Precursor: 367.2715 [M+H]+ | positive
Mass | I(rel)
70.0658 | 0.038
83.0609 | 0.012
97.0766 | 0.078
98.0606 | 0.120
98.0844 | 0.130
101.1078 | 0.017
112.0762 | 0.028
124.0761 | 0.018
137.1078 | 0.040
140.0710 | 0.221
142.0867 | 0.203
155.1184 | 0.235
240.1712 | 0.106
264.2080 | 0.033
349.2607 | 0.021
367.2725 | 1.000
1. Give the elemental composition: C19H34N4O3
2. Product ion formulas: 155.1184 C8H15N2O+; 142.0867 C7H12NO2+; 140.0710 C7H10NO2+; 98.0844 C5H10N2+; 98.0606 C5H8NO+
3. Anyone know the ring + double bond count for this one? 5
4. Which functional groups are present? amide; lactam; alcohol; tertiary amine; piperazine
5. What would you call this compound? 1-(3-{4-[2-(azepan-1-yl)-2-oxoethyl]piperazin-1-yl}-2-hydroxypropyl)pyrrolidin-2-one
6. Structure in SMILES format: O=C(CN1CCN(CC(O)CN2CCCC2=O)CC1)N1CCCCCC1
7. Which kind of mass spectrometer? Bruker timsTOF Pro 2
8. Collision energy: 20/40/60 eV combined
9. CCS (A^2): 195.1
